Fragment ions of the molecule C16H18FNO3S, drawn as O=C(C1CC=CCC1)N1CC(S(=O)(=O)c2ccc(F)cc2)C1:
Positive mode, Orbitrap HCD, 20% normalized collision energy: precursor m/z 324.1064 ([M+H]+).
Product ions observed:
large [30-100%] at m/z 324.1066 [C16H19FNO3S+],216.0492 [C9H11FNO2S+],81.0698 [C6H9+].
medium [5-30%] at m/z 109.0648 [C7H9O+].
small [0-5%] at m/z 242.0285 [C10H9FNO3S+],194.0814,158.9913 [C6H4FO2S+],91.0542 [C7H7+],56.0495 [C3H6N+].
